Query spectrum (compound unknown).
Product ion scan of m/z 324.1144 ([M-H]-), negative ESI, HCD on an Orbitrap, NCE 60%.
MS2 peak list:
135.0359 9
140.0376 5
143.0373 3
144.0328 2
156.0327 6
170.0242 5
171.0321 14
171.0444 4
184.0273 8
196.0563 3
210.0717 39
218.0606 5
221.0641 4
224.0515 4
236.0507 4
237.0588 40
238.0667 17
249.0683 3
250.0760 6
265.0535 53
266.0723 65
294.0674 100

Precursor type [M-H]-; M(neutral) = 324.1144 + 1.0073 = 325.1217 Da.
5 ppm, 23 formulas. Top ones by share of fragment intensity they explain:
C8H14F3N9O2 -1.8 ppm, 95%
C10H17F6N3O2 -2.5 ppm, 83%
C11H24N3O4PS -2.6 ppm, 88%
C18H16FN3O2 -3.0 ppm, 98%
C9H18F2N7O2P -3.4 ppm, 98%
Parsimony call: C18H16FN3O2 (-3.0 ppm, RDBE 12) beats C9H18F2N7O2P, which covers the fragments equally but needs more heteroatom kinds.
Reading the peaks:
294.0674 C16H9FN3O2-, loss of C2H6
140.0376 C9H4N2-, loss of C9H11FNO2
Bond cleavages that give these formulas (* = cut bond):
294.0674 *Oc1cc2c(cc1O*)-c1[nH]nc(Nc3cccc(F)c3)c1C2
Structure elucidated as COc1cc2c(cc1OC)-c1[nH]nc(Nc3cccc(F)c3)c1C2; its formula is C18H16FN3O2.
Q: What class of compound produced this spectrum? Phenol ethers / Anisoles
